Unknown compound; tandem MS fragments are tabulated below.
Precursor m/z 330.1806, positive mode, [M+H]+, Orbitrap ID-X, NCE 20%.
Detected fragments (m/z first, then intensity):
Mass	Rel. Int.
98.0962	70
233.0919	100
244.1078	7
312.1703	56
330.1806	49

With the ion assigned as [M+H]+, the free molecule has mass 330.1806 - 1.0073 = 329.1733.
Formula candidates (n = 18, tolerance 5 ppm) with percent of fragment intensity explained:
C10H27N5O5S +0.1 ppm, 100%
C13H24ClN7O +0.7 ppm, 100%
C18H23N3O3 -1.9 ppm, 100%
Fragment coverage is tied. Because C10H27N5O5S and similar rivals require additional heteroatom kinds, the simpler C18H23N3O3 is chosen (-1.9 ppm; RDBE 9).
Product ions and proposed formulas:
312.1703 C18H22N3O2+, loss of water (H2O)
244.1078 C13H14N3O2+, loss of C5H10O
98.0962 C6H12N+, loss of C12H12N2O3
Portions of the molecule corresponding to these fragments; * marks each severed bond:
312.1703 *CC1(C)CCCN1C(=O)c1cn(-c2cc(C)ccc2OC)cn1
244.1078 *CN(*)C(=O)c1cn(-c2cc(C)ccc2OC)cn1
98.0962 *CC1(C)CCCN1*
The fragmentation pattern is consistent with O=C(c1cn(-c2cc(C)ccc2OC)cn1)N1CCCC1(C)CO, formula C18H23N3O3.
